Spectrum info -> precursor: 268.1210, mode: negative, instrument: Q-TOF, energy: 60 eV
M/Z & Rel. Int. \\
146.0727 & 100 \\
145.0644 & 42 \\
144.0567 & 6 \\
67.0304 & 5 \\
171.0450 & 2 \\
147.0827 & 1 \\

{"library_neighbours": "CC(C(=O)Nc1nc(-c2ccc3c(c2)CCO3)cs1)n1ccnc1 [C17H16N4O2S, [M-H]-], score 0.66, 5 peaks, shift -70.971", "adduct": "[M-H]-", "formula": "C14H15N5O", "fragments": "146.0727 C8H8N3-; 144.0567 C8H6N3-; 67.0304 C3H3N2-", "smiles": "CCn1c(NC(=O)c2cc[nH]n2)nc2cc(C)ccc21"}
